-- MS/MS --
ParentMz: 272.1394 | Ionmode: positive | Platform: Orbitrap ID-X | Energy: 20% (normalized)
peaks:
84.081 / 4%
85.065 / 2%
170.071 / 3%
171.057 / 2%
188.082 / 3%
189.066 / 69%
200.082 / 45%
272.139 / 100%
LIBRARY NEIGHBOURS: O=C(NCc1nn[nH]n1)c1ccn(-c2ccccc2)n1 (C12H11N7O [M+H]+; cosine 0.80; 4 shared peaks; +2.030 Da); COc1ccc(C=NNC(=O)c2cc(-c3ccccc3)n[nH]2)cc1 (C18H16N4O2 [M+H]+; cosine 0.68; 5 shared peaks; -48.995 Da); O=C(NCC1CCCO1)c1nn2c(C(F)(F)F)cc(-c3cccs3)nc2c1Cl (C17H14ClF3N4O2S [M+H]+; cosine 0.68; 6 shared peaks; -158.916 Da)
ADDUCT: [M+H]+
NEUTRAL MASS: 271.1321
CANDIDATE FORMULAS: C15H17N3O2 (+0.2 ppm), C8H17N9S (-2.4 ppm), C10H17F4N3O (+5.0 ppm); 10 CHNOPSFCl formulas within 5 ppm
FORMULA: C15H17N3O2
RDBE: 9
SMILES: CC1(CNC(=O)c2cnc(-c3ccccc3)[nH]2)COC1
